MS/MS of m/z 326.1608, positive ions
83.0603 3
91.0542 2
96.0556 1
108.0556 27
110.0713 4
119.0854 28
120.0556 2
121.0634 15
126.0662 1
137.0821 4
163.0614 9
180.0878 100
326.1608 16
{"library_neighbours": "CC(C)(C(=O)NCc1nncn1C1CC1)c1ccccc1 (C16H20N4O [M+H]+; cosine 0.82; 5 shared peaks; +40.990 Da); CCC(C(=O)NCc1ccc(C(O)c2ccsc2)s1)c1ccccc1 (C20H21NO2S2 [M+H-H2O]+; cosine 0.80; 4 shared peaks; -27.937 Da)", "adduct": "[M+H]+", "candidate_formulas": "C14H23ClF3N3 (+0.8 ppm), C17H19N5O2 (-1.1 ppm), C9H21ClFN9O (-2.0 ppm), C16H23NO6 (+3.0 ppm), C14H25F2NO3S (+3.7 ppm); 15 CHNOPSFCl formulas within 5 ppm", "formula": "C17H19N5O2", "smiles": "Cc1cc(-c2nnc(NC(=O)Cc3ccc(C)c(C)c3)o2)n(C)n1", "instrument": "Orbitrap ID-X", "collision_energy": "merged NCE 15/20/60"}
